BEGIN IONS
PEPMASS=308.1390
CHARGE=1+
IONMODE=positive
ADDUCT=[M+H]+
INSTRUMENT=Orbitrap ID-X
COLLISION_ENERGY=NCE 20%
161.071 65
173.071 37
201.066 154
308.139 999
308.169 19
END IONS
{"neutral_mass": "307.1321", "candidate_formulas": "C8H15F2N9O2 (+0.2 ppm), C18H17N3O2 (-1.2 ppm), C12H23Cl2N5 (-4.3 ppm); 16 CHNOPSFCl formulas within 5 ppm", "formula": "C18H17N3O2", "smiles": "c12ccccc1nc(C)nc2OCC(=O)NCc1ccccc1"}
